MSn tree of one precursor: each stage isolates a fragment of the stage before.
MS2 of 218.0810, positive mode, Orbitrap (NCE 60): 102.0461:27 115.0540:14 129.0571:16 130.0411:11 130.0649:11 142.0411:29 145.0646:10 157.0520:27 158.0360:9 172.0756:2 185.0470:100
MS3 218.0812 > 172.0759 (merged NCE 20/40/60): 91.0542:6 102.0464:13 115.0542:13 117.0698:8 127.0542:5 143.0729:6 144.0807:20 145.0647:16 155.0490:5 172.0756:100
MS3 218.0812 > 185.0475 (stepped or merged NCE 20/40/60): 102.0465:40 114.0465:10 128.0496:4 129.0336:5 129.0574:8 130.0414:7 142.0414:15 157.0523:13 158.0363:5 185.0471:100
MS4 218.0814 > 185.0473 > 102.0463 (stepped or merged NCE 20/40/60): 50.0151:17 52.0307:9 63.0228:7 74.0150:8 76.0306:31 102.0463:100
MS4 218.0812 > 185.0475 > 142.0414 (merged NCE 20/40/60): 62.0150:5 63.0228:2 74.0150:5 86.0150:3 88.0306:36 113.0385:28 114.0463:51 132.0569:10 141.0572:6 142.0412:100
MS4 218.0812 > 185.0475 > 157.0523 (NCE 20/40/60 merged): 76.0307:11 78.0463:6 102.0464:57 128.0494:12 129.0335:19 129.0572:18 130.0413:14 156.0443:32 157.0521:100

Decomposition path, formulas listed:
C12H12NO3+ -(CH2O2)-> C11H10NO+
C12H12NO3+ -(CH5O)-> C11H7NO2+ -(CHNO)-> C10H6O+
C12H12NO3+ -(CH5O)-> C11H7NO2+ -(CO)-> C10H7NO+
ADDUCT: [M+H]+
FORMULA: C12H11NO3
SMILES: COc1ccccc1-c1c[nH]cc1C(=O)O
NAME: 4-(2-methoxyphenyl)-1H-pyrrole-3-carboxylic acid
